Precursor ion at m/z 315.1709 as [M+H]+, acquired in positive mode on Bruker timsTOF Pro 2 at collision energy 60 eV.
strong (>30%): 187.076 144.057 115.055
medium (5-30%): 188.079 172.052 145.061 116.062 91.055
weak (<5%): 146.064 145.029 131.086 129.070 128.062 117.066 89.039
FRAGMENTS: 187.076 C12H11O2+; 172.052 C11H8O2+; 144.057 C10H8O+; 116.062 C9H8+; 115.055 C9H7+; 91.055 C7H7+
FORMULA: C18H22N2O3
GROUPS: amide; lactam; benzene ring; furan
SMILES: CC(C)c1ccc2occ(C(=O)NC3CCC(=O)N(C)C3)c2c1
